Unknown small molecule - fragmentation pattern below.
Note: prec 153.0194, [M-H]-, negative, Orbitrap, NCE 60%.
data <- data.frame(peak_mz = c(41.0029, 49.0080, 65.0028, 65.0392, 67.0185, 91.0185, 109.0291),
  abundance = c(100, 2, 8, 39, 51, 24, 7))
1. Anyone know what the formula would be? C7H6O4
2. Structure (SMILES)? O=C(O)c1c(O)cccc1O
3. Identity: 2,6-DIHYDROXYBENZOIC ACID
